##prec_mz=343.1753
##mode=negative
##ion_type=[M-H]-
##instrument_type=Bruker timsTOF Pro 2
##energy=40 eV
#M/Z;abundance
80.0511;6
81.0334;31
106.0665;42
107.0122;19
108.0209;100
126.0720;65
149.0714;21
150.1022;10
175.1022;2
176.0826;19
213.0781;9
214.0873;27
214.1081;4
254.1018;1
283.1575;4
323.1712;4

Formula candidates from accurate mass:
C16H23F3N4O (+0.5 ppm), C11H29FN6OS2 (-0.7 ppm), C13H25ClN8O (-4.1 ppm); 46 CHNOPSFCl formulas within 10 ppm
Which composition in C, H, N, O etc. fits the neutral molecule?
C16H23F3N4O
Structure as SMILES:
CC(C1CC1)n1cc(NC(=O)N2CCC(C(F)(F)F)C2(C)C)cn1
